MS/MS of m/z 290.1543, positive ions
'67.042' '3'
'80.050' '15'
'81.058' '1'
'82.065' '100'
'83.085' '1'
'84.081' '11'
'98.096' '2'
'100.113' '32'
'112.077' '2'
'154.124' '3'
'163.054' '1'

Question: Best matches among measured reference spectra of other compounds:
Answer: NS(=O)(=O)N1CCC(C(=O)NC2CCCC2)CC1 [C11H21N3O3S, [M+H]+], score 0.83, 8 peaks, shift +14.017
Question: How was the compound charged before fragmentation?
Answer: [M+H]+
Question: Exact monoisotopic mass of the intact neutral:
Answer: 289.1460
Question: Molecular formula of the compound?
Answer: C12H23N3O3S
Question: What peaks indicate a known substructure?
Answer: 84.081 = tetrahydropyridinium (piperidine type)
Question: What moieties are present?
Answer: amide, sulfonamide, piperidine
Question: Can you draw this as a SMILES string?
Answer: NS(=O)(=O)N1CCC(C(=O)N2CCCCCC2)CC1
Question: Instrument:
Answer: Bruker timsTOF Pro 2
Question: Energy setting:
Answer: 60 eV
Question: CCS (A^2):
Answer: 164.4
